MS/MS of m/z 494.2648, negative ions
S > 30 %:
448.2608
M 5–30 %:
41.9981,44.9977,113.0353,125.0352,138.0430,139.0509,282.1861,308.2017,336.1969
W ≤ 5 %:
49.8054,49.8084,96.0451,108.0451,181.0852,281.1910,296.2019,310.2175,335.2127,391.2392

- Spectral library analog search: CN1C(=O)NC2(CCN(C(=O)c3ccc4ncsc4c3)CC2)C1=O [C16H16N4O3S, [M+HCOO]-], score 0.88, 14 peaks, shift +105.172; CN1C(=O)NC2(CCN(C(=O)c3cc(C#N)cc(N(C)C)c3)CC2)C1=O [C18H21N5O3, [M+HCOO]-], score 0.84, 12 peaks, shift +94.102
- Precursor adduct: [M+HCOO]-
- What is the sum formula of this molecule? C27H35N3O3
- Write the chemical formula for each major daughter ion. 448.2608 C27H34N3O3-, 308.2017 C21H26NO-, 138.0430 C6H6N2O2-
- Parent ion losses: CH2O2 (formic acid from the adduct) to 448.2608
- Any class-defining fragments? 41.9981 = cyanate
- Sum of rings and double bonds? 12
- Compound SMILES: Cc1ccc(C23CC4CC(CC(C(=O)N5CCC6(CC5)NC(=O)N(C)C6=O)(C4)C2)C3)cc1C
- Instrument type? Orbitrap ID-X
- CE: NCE 15/20/60 merged
